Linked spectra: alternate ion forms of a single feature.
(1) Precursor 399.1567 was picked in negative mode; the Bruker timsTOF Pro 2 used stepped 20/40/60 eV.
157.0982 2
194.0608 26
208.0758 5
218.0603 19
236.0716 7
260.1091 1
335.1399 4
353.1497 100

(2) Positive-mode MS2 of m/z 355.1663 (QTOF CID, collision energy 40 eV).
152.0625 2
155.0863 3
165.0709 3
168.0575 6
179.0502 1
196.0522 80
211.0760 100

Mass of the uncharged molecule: 354.1585 from 399.1567 as [M+HCOO]-; 354.1590 from 355.1663 as [M+H]+.
- Top-ranked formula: C20H22N2O4
- Assign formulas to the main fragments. from the [M+HCOO]- precursor, 353.1497 C20H21N2O4-, 236.0716 C15H10NO2-, 218.0603 C15H8NO-, 208.0758 C14H10NO-, 194.0608 C13H8NO-
- Annotation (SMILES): COc1ccccc1-c1ccccc1C(=O)N1CC(O)C(CC(N)=O)C1
